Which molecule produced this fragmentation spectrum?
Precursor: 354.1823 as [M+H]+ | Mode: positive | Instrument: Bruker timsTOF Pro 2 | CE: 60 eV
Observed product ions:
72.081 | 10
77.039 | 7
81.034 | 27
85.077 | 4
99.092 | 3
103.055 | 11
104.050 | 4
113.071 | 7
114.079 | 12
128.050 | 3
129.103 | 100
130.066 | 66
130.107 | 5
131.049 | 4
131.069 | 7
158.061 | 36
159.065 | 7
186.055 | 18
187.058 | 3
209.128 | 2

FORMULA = C20H23N3O3
SMILES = CN(C)CCN(Cc1ccco1)C(=O)Cn1ccc(=O)c2ccccc21
